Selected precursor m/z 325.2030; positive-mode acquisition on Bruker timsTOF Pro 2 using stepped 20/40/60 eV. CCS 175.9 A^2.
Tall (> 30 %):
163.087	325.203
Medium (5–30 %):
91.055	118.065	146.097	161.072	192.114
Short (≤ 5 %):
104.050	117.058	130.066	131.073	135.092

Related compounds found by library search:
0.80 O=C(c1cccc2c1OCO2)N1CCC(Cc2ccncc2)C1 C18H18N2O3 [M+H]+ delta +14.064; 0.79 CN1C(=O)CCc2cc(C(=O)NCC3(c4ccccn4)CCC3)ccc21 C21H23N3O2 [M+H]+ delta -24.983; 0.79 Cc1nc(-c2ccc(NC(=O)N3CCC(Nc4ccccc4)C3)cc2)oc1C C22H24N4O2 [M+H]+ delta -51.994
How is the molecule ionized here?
[M+H]+
Which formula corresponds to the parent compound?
C19H24N4O
Assign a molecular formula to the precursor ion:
C19H25N4O+
Can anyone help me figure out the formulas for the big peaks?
163.087 C9H11N2O+; 161.072 C9H9N2O+; 118.065 C8H8N+
Which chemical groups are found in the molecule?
amide; aniline nitrogen; benzene ring; pyrrolidine; pyrazole
Which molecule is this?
1-(2-methyl-4,5,6,7-tetrahydro-2H-indazole-3-carbonyl)-N-phenylpyrrolidin-3-amine
Connectivity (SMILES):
Cn1nc2c(c1C(=O)N1CCC(Nc3ccccc3)C1)CCCC2
